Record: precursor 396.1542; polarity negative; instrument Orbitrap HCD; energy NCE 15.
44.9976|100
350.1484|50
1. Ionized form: [M+HCOO]-
2. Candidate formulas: C18H20F3N3O (+0.4 ppm), C8H18F5N9O (+1.6 ppm), C15H27ClFN3OS (+3.6 ppm); 27 CHNOPSFCl formulas within 5 ppm
3. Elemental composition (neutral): C18H20F3N3O
4. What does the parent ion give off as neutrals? CH2O2 (formic acid from the adduct) to 350.1484
5. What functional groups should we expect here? amide; benzene ring; pyrazole; trifluoromethyl
6. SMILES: O=C(Cn1nc(C(F)(F)F)c2c1CCCC2)NCCc1ccccc1
